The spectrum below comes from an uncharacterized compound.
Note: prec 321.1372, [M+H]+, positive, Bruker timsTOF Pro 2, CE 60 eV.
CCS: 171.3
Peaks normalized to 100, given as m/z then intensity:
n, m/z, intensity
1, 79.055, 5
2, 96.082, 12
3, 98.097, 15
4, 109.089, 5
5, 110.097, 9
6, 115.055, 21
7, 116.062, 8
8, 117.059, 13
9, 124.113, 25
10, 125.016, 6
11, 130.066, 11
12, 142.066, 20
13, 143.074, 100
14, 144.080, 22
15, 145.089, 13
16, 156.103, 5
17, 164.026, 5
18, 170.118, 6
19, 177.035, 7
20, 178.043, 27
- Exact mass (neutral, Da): 320.1292
- Fragmentation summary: 178.043 C10H9ClN+; 145.089 C10H11N+; 143.074 C10H9N+; 142.066 C10H8N+; 124.113 C8H14N+; 117.059 C8H7N+; 115.055 C9H7+; 98.097 C6H12N+
- Give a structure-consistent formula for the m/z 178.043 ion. C10H9ClN+
- m/z 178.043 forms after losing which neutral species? C7H13NO2
- Suggest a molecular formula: C17H21ClN2O2
- What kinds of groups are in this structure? carboxylic acid, tertiary amine, benzene ring, indole, piperidine, aryl chloride
- SMILES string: CC1(C(=O)O)CCCN(CCn2ccc3cc(Cl)ccc32)C1
